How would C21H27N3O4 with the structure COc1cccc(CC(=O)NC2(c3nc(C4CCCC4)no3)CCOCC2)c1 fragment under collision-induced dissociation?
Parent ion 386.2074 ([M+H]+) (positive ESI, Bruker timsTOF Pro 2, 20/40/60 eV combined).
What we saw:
121.0656, int 100.0 "C8H9O+" | 100.0765, int 81.5 "C5H10NO+" | 386.2076, int 71.0 "C21H28N3O4+" | 221.1291, int 30.1 "C12H17N2O2+" | 238.1554, int 25.0 "C12H20N3O2+" | 91.0551, int 14.4 "C7H7+" | 248.1288, int 12.1 "C14H18NO3+" | 163.0874, int 11.8 "C9H11N2O+" | 111.0923, int 5.4 "C6H11N2+" | 166.0873, int 3.9 "C9H12NO2+" | 82.0661, int 3.6 "C5H8N+" | 123.0559, int 3.5 "C6H7N2O+"
